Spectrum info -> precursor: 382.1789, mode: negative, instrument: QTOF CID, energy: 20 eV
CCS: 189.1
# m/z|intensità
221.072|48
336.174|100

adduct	[M+HCOO]-
neutral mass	337.1802
formula	C17H24FN3O3
neutral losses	CH2O2 (formic acid from the adduct) to 336.174
rdbe	7
smiles	Fc1ccc(CC(=O)NCCNC(=O)N(C)CC2CCCO2)cc1
name	2-(4-fluorophenyl)-N-[2-({methyl[(oxolan-2-yl)methyl]carbamoyl}amino)ethyl]acetamide
